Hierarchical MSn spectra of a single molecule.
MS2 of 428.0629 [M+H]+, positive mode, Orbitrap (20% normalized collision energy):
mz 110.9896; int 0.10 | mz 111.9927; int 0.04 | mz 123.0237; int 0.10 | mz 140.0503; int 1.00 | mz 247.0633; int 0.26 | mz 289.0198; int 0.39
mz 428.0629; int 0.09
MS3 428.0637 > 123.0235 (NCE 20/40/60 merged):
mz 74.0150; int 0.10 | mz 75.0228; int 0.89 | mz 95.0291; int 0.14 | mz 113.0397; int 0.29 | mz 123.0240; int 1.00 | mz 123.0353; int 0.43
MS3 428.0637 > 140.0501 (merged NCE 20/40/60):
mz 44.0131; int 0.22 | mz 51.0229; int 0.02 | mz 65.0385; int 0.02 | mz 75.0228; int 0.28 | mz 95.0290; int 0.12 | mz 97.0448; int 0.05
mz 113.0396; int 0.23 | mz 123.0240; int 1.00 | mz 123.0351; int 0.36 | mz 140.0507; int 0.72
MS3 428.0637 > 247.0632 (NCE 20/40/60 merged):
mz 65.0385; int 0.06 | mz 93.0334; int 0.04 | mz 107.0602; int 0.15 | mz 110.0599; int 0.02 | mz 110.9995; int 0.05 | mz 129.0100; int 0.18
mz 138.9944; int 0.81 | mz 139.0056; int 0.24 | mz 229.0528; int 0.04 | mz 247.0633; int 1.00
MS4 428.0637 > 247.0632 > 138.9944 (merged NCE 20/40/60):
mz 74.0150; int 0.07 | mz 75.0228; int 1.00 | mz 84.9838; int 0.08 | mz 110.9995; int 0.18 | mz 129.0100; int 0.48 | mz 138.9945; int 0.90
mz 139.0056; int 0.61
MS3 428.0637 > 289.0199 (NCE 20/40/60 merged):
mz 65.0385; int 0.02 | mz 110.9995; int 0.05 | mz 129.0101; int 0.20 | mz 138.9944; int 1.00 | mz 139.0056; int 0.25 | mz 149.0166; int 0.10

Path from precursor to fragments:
C21H16ClFN3O2S+ -(C14H9ClN2OS)-> C7H7FNO+
C21H16ClFN3O2S+ -(C8H4FNOS)-> C13H12ClN2O+ -(C6H8N2)-> C7H4ClO+
C21H16ClFN3O2S+ -(C7H6FNO)-> C14H10ClN2OS+
Formula: C21H15ClFN3O2S
Smiles: O=C(Nc1ccc(NC(=S)NC(=O)c2ccccc2F)cc1)c1cccc(Cl)c1
